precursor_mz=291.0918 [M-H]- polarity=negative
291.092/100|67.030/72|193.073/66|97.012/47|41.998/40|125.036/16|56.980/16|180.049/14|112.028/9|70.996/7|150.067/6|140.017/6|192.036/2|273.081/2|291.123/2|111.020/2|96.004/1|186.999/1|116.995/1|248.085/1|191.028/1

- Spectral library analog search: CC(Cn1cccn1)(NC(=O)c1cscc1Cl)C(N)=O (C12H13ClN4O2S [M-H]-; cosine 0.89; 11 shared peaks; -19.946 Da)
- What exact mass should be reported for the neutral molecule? 292.0994
- Based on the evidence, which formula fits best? C13H16N4O2S
- Calculated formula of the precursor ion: C13H15N4O2S-
- Annotate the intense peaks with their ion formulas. 193.073 C8H9N4O2-, 97.012 C5H5S-, 67.030 C3H3N2-
- Structure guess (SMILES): Cc1csc(C(=O)NC(C)(Cn2cccn2)C(N)=O)c1
- MS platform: Orbitrap ID-X, MSn scans merged into one pseudo-MS2
- Collision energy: NCE 20/30/40/60 merged
